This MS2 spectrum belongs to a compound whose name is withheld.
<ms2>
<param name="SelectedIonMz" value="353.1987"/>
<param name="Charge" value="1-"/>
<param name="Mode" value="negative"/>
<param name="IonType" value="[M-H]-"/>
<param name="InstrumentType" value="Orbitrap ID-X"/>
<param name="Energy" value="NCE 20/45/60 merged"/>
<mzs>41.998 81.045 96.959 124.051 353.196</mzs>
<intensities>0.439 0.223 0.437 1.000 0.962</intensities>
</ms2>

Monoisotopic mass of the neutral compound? 354.2056
Ion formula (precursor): C20H25N4O2-
Top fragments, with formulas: 41.998 CNO-
Propose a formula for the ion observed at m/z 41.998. CNO-
Precursor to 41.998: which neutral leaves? C19H25N3O
Diagnostic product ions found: 41.998 = cyanate
What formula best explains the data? C20H26N4O2
RDB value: 10
Moieties: amide; alcohol; tertiary amine; benzene ring; piperidine; pyrrolidine; pyrazole
What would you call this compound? 1-(3-METHYL-1H-PYRAZOLE-5-CARBONYL)-4-PHENYL-3-(PYRROLIDIN-1-YL)PIPERIDIN-4-OL
Annotation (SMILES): C1(N2CCCC2)CN(C(=O)c2cc(C)[nH]n2)CCC1(O)c1ccccc1
